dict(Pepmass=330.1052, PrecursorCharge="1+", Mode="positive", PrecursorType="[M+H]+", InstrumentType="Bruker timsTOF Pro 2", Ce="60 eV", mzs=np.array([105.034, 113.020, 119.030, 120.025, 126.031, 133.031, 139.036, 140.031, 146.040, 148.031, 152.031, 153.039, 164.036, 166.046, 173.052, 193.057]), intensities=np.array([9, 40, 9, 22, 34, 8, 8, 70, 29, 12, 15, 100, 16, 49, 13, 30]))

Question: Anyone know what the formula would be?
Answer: C17H13F2N3O2
Question: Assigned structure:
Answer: NC(=O)c1ccccc1OCc1ccn(-c2ccc(F)cc2F)n1
